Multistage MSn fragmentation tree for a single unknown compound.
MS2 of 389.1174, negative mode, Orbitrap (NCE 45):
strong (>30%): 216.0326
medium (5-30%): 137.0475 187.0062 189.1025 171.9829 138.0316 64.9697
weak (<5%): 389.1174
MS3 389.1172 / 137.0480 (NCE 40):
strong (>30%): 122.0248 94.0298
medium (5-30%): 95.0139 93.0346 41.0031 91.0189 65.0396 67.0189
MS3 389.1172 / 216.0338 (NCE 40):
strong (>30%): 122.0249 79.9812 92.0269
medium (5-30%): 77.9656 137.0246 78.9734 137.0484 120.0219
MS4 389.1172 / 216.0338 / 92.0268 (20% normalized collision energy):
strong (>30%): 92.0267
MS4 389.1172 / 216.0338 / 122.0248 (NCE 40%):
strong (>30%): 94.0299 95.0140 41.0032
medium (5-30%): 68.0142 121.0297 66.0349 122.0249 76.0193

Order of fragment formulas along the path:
C19H21N2O5S-, minus C11H11NO gives C8H10NO4S-, minus C2H6NO3S gives C6H4O-
adduct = [M-H]-
formula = C19H22N2O5S
smiles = COc1ccc(OC)c(S(=O)(=O)NCC2CC(=O)N(c3ccccc3)C2)c1
